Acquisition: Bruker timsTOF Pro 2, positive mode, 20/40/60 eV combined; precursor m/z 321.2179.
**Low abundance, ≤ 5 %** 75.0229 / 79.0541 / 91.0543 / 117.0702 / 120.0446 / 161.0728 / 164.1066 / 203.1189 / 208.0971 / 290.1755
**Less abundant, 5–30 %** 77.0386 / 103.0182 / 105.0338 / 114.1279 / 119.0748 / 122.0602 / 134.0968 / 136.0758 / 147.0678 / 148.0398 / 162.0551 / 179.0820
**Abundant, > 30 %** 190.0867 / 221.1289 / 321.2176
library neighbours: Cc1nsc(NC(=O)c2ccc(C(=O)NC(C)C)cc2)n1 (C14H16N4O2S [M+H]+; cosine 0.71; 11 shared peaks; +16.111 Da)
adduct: [M+H]+
candidate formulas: C15H29FN2O4 (-1.6 ppm), C18H28N2O3 (+2.0 ppm), C18H28F4 (-6.5 ppm), C11H25FN8O2 (+6.8 ppm), C15H32N2O3S (-8.6 ppm); 15 CHNOPSFCl formulas within 10 ppm
formula: C18H28N2O3
diagnostic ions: 105.0338 = benzoyl, 77.0386 = phenyl
smiles: CC(C)NC(=O)c1ccc(C(=O)N(C)C(CO)C(C)(C)C)cc1
